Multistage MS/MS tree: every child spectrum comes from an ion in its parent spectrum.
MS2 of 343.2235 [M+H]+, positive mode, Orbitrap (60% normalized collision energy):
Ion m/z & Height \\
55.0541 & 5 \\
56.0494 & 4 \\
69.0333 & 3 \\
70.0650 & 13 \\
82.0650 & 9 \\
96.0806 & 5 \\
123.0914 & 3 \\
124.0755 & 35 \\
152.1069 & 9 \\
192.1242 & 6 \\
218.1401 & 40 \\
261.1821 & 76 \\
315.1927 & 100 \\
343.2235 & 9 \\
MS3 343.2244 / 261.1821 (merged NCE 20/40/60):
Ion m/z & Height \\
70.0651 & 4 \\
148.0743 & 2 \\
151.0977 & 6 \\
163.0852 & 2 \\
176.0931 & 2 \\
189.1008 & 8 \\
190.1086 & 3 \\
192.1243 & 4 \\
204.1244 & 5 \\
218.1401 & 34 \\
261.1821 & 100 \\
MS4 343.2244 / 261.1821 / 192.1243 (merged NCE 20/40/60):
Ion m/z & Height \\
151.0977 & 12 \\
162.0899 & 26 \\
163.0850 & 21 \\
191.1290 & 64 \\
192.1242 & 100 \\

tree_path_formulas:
C18H27N6O+, minus C5H6O gives C13H21N6+, minus C4H7N gives C9H14N5+
Formula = C18H26N6O
Name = 1-CYCLOBUTANECARBONYL-4-{3-METHYL-5-PROPYL-[1,2,4]TRIAZOLO[4,3-A]PYRIMIDIN-7-YL}PIPERAZINE
Smiles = C1CCC1C(=O)N1CCN(c2cc(CCC)n3c(C)nnc3n2)CC1
